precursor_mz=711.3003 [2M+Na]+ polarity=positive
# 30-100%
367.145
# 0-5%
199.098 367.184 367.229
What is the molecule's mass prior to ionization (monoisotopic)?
344.1536
Formula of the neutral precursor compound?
C19H21FN2O3
MS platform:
Bruker timsTOF Pro 2
CE:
60 eV
CCS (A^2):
248.3
